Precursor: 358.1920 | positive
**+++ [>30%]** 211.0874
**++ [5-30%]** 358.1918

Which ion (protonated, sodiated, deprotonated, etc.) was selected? [M+H]+. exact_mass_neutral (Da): 357.1841. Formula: C23H23N3O. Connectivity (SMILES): c12ccccc1n(CCCC#N)cc2C(=O)N(Cc1ccccc1)C1CC1. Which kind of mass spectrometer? Bruker timsTOF Pro 2. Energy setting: 20 eV. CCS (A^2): 184.1.
